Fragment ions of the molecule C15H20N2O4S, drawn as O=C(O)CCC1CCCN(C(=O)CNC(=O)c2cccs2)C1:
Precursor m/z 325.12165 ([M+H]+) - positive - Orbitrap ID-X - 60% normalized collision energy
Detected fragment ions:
strong (>30%): 96.08052 110.98968
medium (5-30%): 81.06961 140.10695 158.11754
weak (<5%): 95.08526
